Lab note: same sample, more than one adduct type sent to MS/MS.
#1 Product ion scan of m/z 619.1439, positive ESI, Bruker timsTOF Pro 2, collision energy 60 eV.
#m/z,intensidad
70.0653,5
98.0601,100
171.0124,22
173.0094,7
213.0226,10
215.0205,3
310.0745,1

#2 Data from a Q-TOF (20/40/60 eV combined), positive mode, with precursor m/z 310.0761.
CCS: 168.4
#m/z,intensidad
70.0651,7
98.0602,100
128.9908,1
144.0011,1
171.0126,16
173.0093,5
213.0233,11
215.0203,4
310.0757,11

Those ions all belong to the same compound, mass 309.0683 from 619.1439 as [2M+H]+, 309.0688 from 310.0761 as [M+H]+.
Q: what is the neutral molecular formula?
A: C14H13ClFN3O2
Q: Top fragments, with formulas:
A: from the [M+H]+ precursor, 213.0233 C9H7ClFN2O+; 171.0126 C7H5ClFN2+; 98.0602 C5H8NO+; 70.0651 C4H8N+
Q: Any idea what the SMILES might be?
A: o1nc(-c2cccc(Cl)c2F)nc1CC1CCCC(=O)N1
Q: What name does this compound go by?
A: 6-{[3-(3-chloro-2-fluorophenyl)-1,2,4-oxadiazol-5-yl]methyl}piperidin-2-one
